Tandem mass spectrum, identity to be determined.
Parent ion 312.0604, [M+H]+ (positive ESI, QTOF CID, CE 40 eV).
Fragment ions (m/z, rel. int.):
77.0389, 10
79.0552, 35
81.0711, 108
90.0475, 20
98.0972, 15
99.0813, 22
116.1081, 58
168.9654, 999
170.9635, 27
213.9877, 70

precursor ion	C14H19BrNO2+
fragments	213.9877 C8H9BrNO+; 168.9654 C7H6Br+; 81.0711 C6H9+
formula	C14H18BrNO2
rdbe	6
smiles	O=C(Cc1ccccc1Br)NCCC1CCCO1
name	2-(2-bromophenyl)-N-[2-(oxolan-2-yl)ethyl]acetamide
